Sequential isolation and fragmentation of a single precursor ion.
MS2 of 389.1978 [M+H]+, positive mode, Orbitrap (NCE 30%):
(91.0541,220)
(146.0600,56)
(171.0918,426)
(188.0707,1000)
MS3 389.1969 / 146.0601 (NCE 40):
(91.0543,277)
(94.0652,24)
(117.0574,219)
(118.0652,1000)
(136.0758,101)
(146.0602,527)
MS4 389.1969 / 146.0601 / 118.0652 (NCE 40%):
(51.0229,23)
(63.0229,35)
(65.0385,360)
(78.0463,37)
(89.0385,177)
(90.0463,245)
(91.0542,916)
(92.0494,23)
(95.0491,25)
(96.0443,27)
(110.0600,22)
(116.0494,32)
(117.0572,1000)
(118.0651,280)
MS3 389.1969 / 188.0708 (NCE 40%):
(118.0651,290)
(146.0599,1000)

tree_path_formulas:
C23H25N4O2+, minus C14H17N3O gives C9H8NO+, minus CO gives C8H8N+
C23H25N4O2+, minus C12H15N3 gives C11H10NO2+
{"formula": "C23H24N4O2", "smiles": "CC(=O)N1CCc2cc(C(=O)N(C)Cc3nccn3Cc3ccccc3)ccc21"}
